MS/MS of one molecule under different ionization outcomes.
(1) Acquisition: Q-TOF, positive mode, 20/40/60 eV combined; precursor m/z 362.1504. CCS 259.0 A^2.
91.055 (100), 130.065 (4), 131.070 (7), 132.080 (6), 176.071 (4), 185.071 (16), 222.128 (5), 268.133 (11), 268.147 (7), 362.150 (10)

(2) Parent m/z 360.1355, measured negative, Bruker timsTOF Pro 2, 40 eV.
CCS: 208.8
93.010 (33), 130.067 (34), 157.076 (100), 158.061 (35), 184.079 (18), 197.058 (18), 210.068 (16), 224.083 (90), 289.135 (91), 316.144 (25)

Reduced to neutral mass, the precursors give 361.1431 from 362.1504 as [M+H]+, 361.1428 from 360.1355 as [M-H]-.
{"formula": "C21H19N3O3", "fragments": "from the [M-H]- precursor, 289.135 C19H17N2O-, 224.083 C13H10N3O-, 158.061 C10H8NO-, 157.076 C10H9N2-, 130.067 C9H8N-", "smiles": "O=C(O)C1Cc2ccccc2CN1C(=O)c1cnn(Cc2ccccc2)c1", "name": "2-(1-benzyl-1H-pyrazole-4-carbonyl)-1,2,3,4-tetrahydroisoquinoline-3-carboxylic acid"}
